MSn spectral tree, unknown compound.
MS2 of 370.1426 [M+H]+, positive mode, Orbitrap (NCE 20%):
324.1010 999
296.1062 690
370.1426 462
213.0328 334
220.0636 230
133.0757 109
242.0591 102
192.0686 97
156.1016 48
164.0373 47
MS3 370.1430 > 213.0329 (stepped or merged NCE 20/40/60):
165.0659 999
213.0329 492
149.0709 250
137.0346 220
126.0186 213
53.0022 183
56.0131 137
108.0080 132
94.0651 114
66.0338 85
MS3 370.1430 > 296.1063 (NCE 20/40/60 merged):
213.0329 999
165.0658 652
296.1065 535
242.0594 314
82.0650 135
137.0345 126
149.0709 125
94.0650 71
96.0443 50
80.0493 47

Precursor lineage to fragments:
C16H24N3O5S+ -(C8H15NO2)-> C8H9N2O3S+
C16H24N3O5S+ -(C3H6O2)-> C13H18N3O3S+
1. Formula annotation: C16H23N3O5S
2. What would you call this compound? ETHYL 1-({1-OXO-1H,2H,3H,4H,5H-PYRROLO[1,2-A][1,4]DIAZEPIN-8-YL}SULFONYL)PIPERIDINE-4-CARBOXYLATE
3. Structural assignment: C1CCn2cc(S(=O)(=O)N3CCC(C(=O)OCC)CC3)cc2C(=O)N1
